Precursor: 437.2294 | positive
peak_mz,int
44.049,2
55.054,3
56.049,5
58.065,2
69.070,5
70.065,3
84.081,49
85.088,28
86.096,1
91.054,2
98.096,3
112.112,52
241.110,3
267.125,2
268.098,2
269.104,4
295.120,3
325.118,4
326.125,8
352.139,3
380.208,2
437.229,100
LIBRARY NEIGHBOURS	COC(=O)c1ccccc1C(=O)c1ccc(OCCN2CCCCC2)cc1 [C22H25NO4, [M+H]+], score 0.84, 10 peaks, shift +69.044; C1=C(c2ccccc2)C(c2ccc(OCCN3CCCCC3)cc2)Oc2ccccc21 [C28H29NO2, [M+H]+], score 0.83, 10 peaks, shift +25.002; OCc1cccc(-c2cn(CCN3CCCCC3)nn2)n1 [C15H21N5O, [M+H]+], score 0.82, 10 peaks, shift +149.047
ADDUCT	[M+H]+
CANDIDATE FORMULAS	C23H28N6O3 (-0.4 ppm), C12H33FN8O6S (-1.5 ppm), C18H37ClN6S2 (+2.7 ppm), C11H31F2N10O4P (-3.3 ppm); 63 CHNOPSFCl formulas within 5 ppm
FORMULA	C23H28N6O3
FRAGMENTS	352.139 C18H18N5O3+, 326.125 C16H16N5O3+, 112.112 C7H14N+, 85.088 C5H11N+, 84.081 C5H10N+, 69.070 C5H9+, 56.049 C3H6N+, 55.054 C4H7+
RDBE	13
SMILES	Cc1cn2c3c(=O)n(C)c(=O)n(C)c3nc2n1-c1ccc(OCCN2CCCCC2)cc1
INSTRUMENT	Orbitrap ID-X
COLLISION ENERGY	stepped or merged NCE 20/45/60
